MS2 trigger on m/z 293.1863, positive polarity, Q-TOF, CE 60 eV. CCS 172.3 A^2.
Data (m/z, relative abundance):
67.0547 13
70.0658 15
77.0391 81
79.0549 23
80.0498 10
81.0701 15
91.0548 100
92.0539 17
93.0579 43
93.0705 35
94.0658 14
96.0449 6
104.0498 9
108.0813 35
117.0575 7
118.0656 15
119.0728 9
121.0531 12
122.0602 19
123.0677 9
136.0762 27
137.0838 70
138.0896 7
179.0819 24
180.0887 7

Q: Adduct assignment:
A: [M+H]+
Q: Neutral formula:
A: C16H24N2O3
Q: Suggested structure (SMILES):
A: CC(C)c1cc(C(=O)N(C)CC2CCCOC2)cc(O)n1
Q: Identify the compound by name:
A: 2-hydroxy-N-methyl-N-[(oxan-3-yl)methyl]-6-(propan-2-yl)pyridine-4-carboxamide
